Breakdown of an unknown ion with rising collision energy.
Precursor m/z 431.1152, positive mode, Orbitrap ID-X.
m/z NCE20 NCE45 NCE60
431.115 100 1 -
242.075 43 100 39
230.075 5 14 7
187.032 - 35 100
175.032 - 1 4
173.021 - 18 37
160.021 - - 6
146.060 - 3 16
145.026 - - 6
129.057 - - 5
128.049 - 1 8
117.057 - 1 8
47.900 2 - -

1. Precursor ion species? [M+H]+
2. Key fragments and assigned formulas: 242.075 C13H12N3S+; 230.075 C12H12N3S+; 173.021 C8H4F3O+
3. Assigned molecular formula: C21H17F3N4OS
4. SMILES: CCc1nn2c(CNC(=O)c3ccc(C(F)(F)F)cc3)c(-c3ccccc3)nc2s1
5. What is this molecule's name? N-({2-ETHYL-6-PHENYLIMIDAZO[2,1-B][1,3,4]THIADIAZOL-5-YL}METHYL)-4-(TRIFLUOROMETHYL)BENZAMIDE
